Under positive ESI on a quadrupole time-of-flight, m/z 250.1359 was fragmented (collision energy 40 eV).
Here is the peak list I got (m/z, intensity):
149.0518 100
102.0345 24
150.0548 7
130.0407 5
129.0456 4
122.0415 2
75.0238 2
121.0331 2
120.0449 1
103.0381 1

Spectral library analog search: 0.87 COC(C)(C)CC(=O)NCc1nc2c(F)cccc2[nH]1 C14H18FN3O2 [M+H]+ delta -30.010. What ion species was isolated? [M+H]+. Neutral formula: C13H16FN3O. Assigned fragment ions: 149.0518 C8H6FN2+. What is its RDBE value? 7. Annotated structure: c1(NCC(=O)NC(C)CC)ccc(C#N)cc1F.
